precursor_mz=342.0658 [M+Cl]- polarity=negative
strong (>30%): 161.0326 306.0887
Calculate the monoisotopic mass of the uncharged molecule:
307.0966
Which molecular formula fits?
C12H16F3N3OS
Best-matching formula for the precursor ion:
C12H16ClF3N3OS-
Can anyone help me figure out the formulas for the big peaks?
306.0887 C12H15F3N3OS-
Translate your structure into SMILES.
c1c(C(F)(F)F)ccnc1NC(=O)NCCSC(C)C
Instrument:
Orbitrap ID-X
Which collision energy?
NCE 20
